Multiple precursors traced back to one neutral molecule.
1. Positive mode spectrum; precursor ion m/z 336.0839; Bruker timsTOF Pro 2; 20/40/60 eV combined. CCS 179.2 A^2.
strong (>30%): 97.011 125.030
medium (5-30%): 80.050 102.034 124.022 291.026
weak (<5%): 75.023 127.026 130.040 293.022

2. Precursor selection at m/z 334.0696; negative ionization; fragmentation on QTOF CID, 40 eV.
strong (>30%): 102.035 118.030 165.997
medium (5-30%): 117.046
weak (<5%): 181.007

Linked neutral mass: 335.0766 from 336.0839 as [M+H]+, 335.0769 from 334.0696 as [M-H]-
Formula: C15H17N3O2S2
Fragments: from the [M+H]+ precursor, 291.026 C13H11N2O2S2+; 125.030 C6H7NS+; 124.022 C6H6NS+; 102.034 C7H4N+; 97.011 C5H5S+
Smiles: CN(C)C(CNS(=O)(=O)c1ccc(C#N)cc1)c1cccs1
Name: 4-cyano-N-[2-(dimethylamino)-2-(thiophen-2-yl)ethyl]benzene-1-sulfonamide
